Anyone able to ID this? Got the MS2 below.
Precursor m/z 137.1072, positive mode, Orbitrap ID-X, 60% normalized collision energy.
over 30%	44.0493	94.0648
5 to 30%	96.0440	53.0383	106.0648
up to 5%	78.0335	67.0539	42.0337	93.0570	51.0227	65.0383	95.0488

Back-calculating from [M+H]+, 137.1072 - 1.0073 yields a neutral mass of 136.0999 Da.
The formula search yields C8H12N2 as the only fit within 5 ppm (error -0.9 ppm; RDBE 4).
Fragment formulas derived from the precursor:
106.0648 C7H8N+, loss of methylamine (CH5N)
94.0648 C6H8N+, loss of C2H5N
78.0335 C5H4N+, loss of C3H9N
44.0493 C2H6N+, loss of C6H7N
42.0337 C2H4N+, loss of C6H9N
Parts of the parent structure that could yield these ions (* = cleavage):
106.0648 *CCc1ccccn1
94.0648 *Cc1ccccn1
78.0335 *c1ccccn1
Natural-product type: Alkaloids / Nicotinic acid alkaloids / Pyridine alkaloids
Thus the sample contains betahistine (C8H12N2), drawn as CNCCc1ccccn1.
